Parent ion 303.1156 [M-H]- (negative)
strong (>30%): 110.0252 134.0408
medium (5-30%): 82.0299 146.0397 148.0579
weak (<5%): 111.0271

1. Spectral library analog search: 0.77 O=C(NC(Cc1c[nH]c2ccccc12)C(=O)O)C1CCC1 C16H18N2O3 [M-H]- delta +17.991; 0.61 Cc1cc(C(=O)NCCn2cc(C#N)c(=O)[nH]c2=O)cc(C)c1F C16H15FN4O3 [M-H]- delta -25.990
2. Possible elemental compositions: C16H17FN2O3 (+1.8 ppm), C10H18FN6O2P (+5.2 ppm), C16H17F5 (-7.1 ppm), C9H22F2N4OS2 (+8.4 ppm), C11H23F3N2S2 (-8.5 ppm); 44 CHNOPSFCl formulas within 10 ppm
3. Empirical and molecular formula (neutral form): C16H17FN2O3
4. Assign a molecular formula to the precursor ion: C16H16FN2O3-
5. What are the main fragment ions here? 148.0579 C9H7FN-; 146.0397 C9H5FN-; 134.0408 C8H5FN-; 110.0252 C5H4NO2-; 82.0299 C4H4NO-
6. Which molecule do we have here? methyl 2-{[2-(5-fluoro-1H-indol-3-yl)ethyl]carbamoyl}cyclopropane-1-carboxylate
7. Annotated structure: COC(=O)C1CC1C(=O)NCCc1c[nH]c2ccc(F)cc12
8. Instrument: Bruker timsTOF Pro 2
9. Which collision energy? 60 eV
10. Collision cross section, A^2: 171.6
